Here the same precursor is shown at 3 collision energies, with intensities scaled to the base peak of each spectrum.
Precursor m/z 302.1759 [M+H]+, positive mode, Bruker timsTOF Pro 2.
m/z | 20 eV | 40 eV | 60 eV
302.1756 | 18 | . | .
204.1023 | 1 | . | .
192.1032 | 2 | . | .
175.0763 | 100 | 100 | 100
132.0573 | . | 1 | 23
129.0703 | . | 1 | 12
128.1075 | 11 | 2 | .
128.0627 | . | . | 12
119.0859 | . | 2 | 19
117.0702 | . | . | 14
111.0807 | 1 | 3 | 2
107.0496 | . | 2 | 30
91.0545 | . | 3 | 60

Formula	C18H23NO3
Smiles	O=C(NC1CC12CCOCC2)c1ccc2c(c1O)CCCC2
